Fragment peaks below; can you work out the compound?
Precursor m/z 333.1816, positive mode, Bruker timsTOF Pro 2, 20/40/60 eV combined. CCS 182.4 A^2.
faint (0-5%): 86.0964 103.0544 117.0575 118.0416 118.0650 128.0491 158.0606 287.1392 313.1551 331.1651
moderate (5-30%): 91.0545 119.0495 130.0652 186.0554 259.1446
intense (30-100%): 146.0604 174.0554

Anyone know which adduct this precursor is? [M+H]+
Molecular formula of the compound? C18H24N2O4
Structural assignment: C1c2ccccc2C(=O)N1CC(=O)NC(C)(C(=O)OCC)C(C)C
